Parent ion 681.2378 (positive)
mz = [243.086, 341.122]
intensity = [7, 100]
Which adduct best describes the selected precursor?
[2M+H]+
Based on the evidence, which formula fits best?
C15H15F3N4O2
Interpreted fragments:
341.122 C15H16F3N4O2+
Which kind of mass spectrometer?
Bruker timsTOF Pro 2
Which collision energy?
40 eV
Collision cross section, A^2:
231.8
